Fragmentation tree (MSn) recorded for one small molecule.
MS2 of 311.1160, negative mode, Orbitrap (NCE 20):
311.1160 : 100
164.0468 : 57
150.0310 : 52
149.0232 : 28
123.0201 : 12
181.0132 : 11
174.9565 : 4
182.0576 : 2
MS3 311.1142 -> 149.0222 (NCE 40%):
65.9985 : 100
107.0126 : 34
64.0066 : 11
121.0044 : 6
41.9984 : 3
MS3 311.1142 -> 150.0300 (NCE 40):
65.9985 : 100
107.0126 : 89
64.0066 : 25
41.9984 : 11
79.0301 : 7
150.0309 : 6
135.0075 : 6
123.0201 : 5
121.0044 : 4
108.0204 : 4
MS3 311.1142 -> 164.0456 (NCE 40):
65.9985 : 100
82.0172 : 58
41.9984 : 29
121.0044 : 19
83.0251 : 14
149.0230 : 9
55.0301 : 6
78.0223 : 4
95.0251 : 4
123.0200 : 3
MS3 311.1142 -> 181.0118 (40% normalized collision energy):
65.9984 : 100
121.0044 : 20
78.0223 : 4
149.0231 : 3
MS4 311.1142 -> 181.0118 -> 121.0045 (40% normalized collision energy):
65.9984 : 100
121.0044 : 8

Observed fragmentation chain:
C16H15N4O3- -(C10H12NO)-> C6H3N3O2-
C16H15N4O3- -(C10H11NO)-> C6H4N3O2-
C16H15N4O3- -(C9H9NO)-> C7H6N3O2-
{"adduct": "[M-H]-", "formula": "C16H16N4O3", "smiles": "Cc1cccc(C)c1NC(=O)Cn1cnc2onc(C)c2c1=O", "name": "N-(2,6-DIMETHYLPHENYL)-2-{3-METHYL-4-OXO-4H,5H-[1,2]OXAZOLO[5,4-D]PYRIMIDIN-5-YL}ACETAMIDE"}
